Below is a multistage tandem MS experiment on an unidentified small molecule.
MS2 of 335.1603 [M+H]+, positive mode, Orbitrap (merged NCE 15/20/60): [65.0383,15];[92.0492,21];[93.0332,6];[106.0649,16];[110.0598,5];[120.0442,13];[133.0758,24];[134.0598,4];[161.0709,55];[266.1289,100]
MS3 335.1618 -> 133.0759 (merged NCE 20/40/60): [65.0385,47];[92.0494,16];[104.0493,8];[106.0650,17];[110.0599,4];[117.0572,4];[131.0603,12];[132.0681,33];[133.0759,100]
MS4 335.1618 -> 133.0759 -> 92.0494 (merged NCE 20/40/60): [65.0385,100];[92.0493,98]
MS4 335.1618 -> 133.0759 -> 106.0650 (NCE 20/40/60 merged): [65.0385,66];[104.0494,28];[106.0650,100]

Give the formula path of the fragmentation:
C18H19N6O+ -(C10H10N4O)-> C8H9N2+ -(C2H3N)-> C6H6N+
C18H19N6O+ -(C10H10N4O)-> C8H9N2+ -(CHN)-> C7H8N+
Formula: C18H18N6O
Smiles: Cc1ncc(C(=O)Nc2ccc(Cn3cncn3)cc2)c(C2CC2)n1
